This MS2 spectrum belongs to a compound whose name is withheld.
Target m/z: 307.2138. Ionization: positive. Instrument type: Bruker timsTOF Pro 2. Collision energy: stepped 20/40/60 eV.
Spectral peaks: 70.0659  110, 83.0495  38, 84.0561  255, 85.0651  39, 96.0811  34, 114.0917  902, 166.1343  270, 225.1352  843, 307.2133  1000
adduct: [M+H]+
neutral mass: 306.2056
fragments: 225.1352 C10H17N4O2+; 166.1343 C9H16N3+; 114.0917 C6H12NO+
formula: C16H26N4O2
groups: amide, secondary amine, pyrazole
smiles: O=C(CNCC1CCCO1)Nc1ccnn1C1CCCCC1
